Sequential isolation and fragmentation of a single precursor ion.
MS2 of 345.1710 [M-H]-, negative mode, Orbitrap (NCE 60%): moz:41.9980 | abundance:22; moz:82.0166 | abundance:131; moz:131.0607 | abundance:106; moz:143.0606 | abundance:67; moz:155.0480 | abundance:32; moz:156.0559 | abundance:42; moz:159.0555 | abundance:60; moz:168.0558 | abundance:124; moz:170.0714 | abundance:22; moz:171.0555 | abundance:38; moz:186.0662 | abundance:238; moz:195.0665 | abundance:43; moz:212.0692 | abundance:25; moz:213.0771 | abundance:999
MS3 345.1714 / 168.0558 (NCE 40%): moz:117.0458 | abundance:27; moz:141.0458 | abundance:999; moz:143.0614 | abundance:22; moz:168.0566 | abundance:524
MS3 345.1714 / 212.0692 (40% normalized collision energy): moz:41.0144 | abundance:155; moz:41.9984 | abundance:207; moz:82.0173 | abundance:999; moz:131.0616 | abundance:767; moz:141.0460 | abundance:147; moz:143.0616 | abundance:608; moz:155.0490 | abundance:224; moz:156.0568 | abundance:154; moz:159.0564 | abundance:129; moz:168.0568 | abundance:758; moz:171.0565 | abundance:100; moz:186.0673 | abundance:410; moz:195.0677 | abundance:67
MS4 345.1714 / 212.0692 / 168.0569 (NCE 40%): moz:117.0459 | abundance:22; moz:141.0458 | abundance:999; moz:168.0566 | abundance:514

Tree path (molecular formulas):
C21H21N4O-, minus C11H15NO gives C10H6N3-
C21H21N4O-, minus C10H13 gives C11H8N4O-, minus CH2NO gives C10H6N3-
1. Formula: C21H22N4O
2. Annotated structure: CC(CCc1ccccc1)N1CC(O)=C(c2nc3ccccc3[nH]2)C1=N
